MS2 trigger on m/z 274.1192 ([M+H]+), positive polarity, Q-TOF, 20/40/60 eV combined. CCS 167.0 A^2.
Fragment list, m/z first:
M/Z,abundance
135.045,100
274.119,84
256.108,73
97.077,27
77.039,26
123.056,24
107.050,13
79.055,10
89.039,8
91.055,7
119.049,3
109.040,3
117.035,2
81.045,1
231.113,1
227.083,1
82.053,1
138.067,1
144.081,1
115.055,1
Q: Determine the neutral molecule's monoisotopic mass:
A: 273.1113
Q: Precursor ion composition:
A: C14H16N3O3+
Q: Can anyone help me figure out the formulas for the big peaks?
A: 256.108 C14H14N3O2+; 135.045 C8H7O2+; 97.077 C5H9N2+
Q: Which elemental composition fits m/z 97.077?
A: C5H9N2+
Q: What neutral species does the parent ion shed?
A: H2O (water) to 256.108
Q: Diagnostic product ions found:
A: 91.055 = benzyl/tropylium; 77.039 = phenyl
Q: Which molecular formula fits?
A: C14H15N3O3
Q: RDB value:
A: 9
Q: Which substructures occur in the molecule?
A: carboxylic acid; amide; benzene ring; pyrazole
Q: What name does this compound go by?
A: 3-{[(1,3-dimethyl-1H-pyrazol-5-yl)formamido]methyl}benzoic acid
Q: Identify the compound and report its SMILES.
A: Cc1cc(C(=O)NCc2cccc(C(=O)O)c2)n(C)n1
